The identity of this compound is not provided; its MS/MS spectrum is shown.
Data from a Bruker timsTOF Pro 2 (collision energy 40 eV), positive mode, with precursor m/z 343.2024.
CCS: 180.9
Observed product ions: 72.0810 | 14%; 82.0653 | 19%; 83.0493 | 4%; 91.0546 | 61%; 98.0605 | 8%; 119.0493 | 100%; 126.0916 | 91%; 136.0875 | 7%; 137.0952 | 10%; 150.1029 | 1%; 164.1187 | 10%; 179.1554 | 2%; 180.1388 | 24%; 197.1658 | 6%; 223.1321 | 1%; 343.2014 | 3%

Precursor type [M+H]+; M(neutral) = 343.2024 - 1.0073 = 342.1951 Da.
Filtering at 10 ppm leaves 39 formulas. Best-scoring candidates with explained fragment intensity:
C13H26N8OS +0.3 ppm, 100%
C17H27FN2O4 -1.1 ppm, 100%
C20H26N2O3 +2.3 ppm, 100%
C15H27ClN6O +4.8 ppm, 100%
C14H27N6O2P +5.3 ppm, 100%
Equal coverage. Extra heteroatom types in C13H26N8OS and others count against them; C20H26N2O3 stands (+2.3 ppm, RDBE 9).
Top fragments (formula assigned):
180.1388 C11H18NO+, loss of C9H9NO2
164.1187 C11H16O+, loss of C9H11N2O2
137.0952 C9H13O+, loss of C11H14N2O2
126.0916 C7H12NO+, loss of C13H15NO2
119.0493 C8H7O+, loss of C12H20N2O2
98.0605 C5H8NO+, loss of C15H19NO2
91.0546 C7H7+, loss of C13H20N2O3; benzyl/tropylium
82.0653 C5H8N+, loss of C15H19NO3
72.0810 C4H10N+, loss of C16H17NO3
Observed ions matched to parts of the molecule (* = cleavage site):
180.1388 *CCC(CC*)CC(=O)N1CCCC1
119.0493 *C1COc2ccccc21
98.0605 *C(=O)N1CCCC1
82.0653 *C1CCN(*)CC1
The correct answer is 2-[1-(2,3-dihydro-1-benzofuran-3-carbonyl)piperidin-4-yl]-1-(pyrrolidin-1-yl)ethan-1-one, C20H26N2O3, SMILES O=C(CC1CCN(C(=O)C2COc3ccccc32)CC1)N1CCCC1.
